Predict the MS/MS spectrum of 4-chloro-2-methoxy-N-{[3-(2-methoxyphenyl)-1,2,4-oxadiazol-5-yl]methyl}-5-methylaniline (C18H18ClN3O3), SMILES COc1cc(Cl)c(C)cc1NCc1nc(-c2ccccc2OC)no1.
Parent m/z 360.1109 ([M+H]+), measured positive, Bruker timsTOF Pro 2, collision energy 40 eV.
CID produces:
131.0738/13%
134.0609/11%
168.0218/29%
169.0297/100%
170.0261/19%
184.0532/81%
CCS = 179.8
